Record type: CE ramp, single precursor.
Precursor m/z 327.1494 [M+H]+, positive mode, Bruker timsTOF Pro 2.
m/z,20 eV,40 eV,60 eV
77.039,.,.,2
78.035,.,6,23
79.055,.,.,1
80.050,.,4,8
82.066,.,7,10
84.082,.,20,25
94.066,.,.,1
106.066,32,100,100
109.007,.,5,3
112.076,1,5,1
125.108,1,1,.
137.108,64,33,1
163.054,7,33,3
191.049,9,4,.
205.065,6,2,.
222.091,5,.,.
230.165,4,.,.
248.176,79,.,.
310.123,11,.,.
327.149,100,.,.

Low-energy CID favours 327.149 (C14H23N4O3S+), whereas high-energy CID favours 106.066 (C7H8N+).
Q: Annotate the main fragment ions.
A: 310.123 C14H20N3O3S+, 248.176 C14H22N3O+, 137.108 C8H13N2+, 106.066 C7H8N+, 84.082 C5H10N+, 82.066 C5H8N+, 78.035 C5H4N+
Q: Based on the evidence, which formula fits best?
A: C14H22N4O3S
Q: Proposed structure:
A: CC(c1ccccn1)N(C)C(=O)C1CCN(S(N)(=O)=O)CC1
